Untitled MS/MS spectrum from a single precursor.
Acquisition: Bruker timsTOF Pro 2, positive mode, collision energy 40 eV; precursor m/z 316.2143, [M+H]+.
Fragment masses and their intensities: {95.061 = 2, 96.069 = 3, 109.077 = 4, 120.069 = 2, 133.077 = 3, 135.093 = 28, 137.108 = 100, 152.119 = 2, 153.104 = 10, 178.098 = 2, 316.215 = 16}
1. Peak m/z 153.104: C8H13N2O+
2. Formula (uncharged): C17H25N5O
3. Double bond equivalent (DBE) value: 8
4. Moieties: amide; imidazole; pyrazole
5. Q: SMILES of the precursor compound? Cc1cn2c(n1)CCC(NC(=O)C(C)c1c(C)nn(C)c1C)C2
6. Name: N-{2-methyl-5H,6H,7H,8H-imidazo[1,2-a]pyridin-6-yl}-2-(1,3,5-trimethyl-1H-pyrazol-4-yl)propanamide
